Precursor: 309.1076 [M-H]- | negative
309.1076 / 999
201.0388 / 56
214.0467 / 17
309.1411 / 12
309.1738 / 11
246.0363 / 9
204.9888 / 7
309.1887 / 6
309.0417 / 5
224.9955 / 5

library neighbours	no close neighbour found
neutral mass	310.1154
formula	C13H13F3N6
precursor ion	C13H12F3N6-
smiles	n1(C)cc(CCNc2nccn3nc(C(F)(F)F)cc23)cn1
instrument	Orbitrap ID-X
collision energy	NCE 20
